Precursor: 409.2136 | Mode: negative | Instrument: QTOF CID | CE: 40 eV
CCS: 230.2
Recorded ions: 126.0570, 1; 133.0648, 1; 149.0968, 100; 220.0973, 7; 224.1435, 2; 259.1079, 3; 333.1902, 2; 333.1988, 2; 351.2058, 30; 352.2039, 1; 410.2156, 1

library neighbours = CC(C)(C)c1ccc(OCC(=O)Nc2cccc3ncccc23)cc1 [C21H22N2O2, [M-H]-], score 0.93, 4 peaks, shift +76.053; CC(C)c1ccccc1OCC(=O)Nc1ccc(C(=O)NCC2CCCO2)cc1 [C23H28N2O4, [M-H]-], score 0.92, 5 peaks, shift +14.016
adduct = [M-H]-
neutral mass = 410.2206
formula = C24H30N2O4
fragments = 351.2058 C22H27N2O2-; 259.1079 C14H15N2O3-; 149.0968 C10H13O-
smiles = Cc1ccc(C(C)C)c(OCC(=O)Nc2cccc(C(=O)N3CCCC(O)C3)c2)c1
